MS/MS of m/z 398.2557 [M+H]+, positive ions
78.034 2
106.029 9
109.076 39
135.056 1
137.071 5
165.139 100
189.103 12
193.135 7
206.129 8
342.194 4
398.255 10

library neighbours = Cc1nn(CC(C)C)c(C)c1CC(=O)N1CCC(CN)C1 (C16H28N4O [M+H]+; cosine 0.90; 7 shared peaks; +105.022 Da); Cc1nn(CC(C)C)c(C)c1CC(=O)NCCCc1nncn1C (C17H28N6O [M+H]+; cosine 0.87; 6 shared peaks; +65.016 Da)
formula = C22H31N5O2
fragments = 206.129 C11H16N3O+, 189.103 C11H13N2O+, 165.139 C10H17N2+, 109.076 C6H9N2+, 106.029 C6H4NO+
smiles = Cc1nn(CC(C)C)c(C)c1CC(=O)NC1CCN(C(=O)c2ccncc2)CC1
instrument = Bruker timsTOF Pro 2
collision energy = 40 eV
ccs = 195.7
